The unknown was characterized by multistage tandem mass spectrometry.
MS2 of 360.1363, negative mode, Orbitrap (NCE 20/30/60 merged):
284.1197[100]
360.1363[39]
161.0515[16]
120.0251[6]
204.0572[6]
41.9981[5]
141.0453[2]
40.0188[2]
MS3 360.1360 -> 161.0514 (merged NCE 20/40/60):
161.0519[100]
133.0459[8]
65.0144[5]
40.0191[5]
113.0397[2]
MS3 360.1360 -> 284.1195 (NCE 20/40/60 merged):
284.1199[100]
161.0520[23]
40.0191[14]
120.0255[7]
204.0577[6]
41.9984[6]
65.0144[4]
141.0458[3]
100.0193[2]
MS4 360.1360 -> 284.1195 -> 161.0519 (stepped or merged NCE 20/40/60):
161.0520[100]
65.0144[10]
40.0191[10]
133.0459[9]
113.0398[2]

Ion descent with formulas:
C18H19FN3O4- -(C9H13NO4)-> C9H6FN2-
C18H19FN3O4- -(C2H4O3)-> C16H15FN3O- -(C7H9NO)-> C9H6FN2-
Anyone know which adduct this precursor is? [M-H]-
Anyone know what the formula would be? C18H20FN3O4
Proposed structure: O=C(O)C1(COC)CCN(C(=O)c2cc(-c3ccc(F)cc3)n[nH]2)CC1
